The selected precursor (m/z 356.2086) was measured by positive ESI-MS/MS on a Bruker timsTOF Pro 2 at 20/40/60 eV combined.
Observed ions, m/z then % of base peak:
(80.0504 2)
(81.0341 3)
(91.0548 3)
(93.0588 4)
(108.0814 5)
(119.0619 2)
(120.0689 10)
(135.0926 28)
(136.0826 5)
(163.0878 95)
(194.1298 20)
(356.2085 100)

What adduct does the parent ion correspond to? [M+H]+. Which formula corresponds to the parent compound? C19H25N5O2. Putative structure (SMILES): CCc1ncnc(CC)c1C(=O)N1CC2CCCC2(c2nnc(C)o2)C1.
